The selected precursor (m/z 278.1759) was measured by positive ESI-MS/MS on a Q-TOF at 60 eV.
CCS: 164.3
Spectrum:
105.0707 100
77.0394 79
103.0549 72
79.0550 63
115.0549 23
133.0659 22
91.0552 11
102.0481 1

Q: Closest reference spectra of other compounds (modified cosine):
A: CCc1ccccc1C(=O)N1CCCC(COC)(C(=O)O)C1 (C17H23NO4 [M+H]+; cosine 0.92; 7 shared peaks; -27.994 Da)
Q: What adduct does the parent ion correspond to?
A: [M+H]+
Q: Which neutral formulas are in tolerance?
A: C9H23N7OS (+0.5 ppm), C16H23NO3 (+3.0 ppm), C14H20FN5 (-6.0 ppm), C13H27NO3S (-9.2 ppm); 9 CHNOPSFCl formulas within 10 ppm
Q: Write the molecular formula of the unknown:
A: C16H23NO3
Q: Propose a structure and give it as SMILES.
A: CCc1ccccc1C(=O)NCC(CO)C1CCOC1
